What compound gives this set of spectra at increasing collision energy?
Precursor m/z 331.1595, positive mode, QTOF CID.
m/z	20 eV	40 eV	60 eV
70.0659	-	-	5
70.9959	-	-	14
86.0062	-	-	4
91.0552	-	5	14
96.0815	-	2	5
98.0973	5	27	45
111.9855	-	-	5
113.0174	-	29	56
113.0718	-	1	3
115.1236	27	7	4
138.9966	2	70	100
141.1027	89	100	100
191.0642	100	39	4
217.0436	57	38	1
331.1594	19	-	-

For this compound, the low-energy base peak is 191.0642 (C10H11N2S+) and the high-energy base peak is 141.1027 (C7H13N2O+).
1. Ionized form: [M+H]+
2. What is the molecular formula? C17H22N4OS
3. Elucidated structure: CN1CCC(NC(=O)Nc2nc(Cc3ccccc3)cs2)CC1
4. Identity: 3-(4-benzyl-1,3-thiazol-2-yl)-1-(1-methylpiperidin-4-yl)urea
